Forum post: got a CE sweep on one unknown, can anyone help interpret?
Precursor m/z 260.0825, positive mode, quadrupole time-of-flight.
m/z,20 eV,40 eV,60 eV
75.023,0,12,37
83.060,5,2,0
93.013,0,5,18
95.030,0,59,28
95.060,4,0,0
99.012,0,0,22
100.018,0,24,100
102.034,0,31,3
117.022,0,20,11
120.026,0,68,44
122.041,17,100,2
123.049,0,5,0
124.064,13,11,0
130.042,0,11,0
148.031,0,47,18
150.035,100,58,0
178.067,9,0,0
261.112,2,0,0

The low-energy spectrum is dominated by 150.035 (C8H5FNO+), the high-energy spectrum by 100.018 (C7H2N+).
What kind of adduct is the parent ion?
[M+H]+
What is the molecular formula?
C13H10FN3O2
Q: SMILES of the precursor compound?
N#Cc1ccc(OCc2nc(C3CC3)no2)c(F)c1
